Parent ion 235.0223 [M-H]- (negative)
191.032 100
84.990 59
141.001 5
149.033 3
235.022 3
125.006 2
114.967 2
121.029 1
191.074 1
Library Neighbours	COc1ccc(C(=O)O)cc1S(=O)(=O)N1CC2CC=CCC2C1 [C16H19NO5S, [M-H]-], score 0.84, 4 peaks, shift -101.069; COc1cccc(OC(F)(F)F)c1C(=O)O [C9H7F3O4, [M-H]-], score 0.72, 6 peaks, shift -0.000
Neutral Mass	236.0296
Formula	C9H7F3O4
Precursor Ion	C9H6F3O4-
Smiles	O=C(O)C(O)c1cccc(OC(F)(F)F)c1
Instrument	Orbitrap ID-X
Collision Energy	NCE 20
